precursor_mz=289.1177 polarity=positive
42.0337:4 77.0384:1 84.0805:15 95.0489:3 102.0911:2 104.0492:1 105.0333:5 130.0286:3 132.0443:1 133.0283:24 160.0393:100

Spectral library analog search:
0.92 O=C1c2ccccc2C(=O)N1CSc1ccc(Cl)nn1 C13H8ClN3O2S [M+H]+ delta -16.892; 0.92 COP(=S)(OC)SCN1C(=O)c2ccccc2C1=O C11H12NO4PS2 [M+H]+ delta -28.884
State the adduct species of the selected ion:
[M+H]+
Neutral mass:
288.1110
Formulas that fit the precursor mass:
C13H18F2N2OS (-1.3 ppm), C9H17N6O3P (+1.6 ppm), C15H16N2O4 (-2.0 ppm); 17 CHNOPSFCl formulas within 5 ppm
Which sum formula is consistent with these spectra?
C15H16N2O4
Peaks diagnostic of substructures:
105.0333 = benzoyl
Anyone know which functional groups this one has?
amide; imide; alcohol; benzene ring
Structure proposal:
CCC1(O)CN(C(=O)CN2C(=O)c3ccccc3C2=O)C1
Instrument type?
Orbitrap ID-X
CE:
60% (normalized)
